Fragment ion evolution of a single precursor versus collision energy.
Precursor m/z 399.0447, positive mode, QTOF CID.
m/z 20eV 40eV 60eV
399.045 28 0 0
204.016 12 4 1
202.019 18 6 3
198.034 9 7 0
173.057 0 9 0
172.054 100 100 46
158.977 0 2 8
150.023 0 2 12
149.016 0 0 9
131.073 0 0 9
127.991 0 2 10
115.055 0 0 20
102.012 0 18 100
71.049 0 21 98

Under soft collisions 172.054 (C6H10N3OS+) leads; under hard collisions 102.012 (C2H4N3S+) leads.
Question: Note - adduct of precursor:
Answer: [M+H]+
Question: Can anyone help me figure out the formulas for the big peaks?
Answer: 202.019 C9H10Cl2N+; 172.054 C6H10N3OS+; 150.023 C9H7Cl+; 115.055 C9H7+; 102.012 C2H4N3S+; 71.049 C4H7O+
Question: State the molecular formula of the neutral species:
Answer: C16H16Cl2N4O2S
Question: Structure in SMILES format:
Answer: O=C(Nc1nnc(C2CCCO2)s1)NC1CC1c1c(Cl)cccc1Cl
Question: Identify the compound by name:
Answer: rac-3-[(1R,2S)-2-(2,6-dichlorophenyl)cyclopropyl]-1-[5-(oxolan-2-yl)-1,3,4-thiadiazol-2-yl]urea
